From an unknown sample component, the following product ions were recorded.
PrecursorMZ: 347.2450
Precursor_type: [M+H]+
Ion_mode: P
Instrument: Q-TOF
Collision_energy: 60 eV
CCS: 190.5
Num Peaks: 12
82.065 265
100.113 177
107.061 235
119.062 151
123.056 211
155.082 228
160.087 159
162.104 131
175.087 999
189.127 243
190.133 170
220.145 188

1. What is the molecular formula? C19H30N4O2
2. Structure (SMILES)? COCc1nc(C)cc(N2CCCC(C(=O)N3CCC(C)CC3)C2)n1
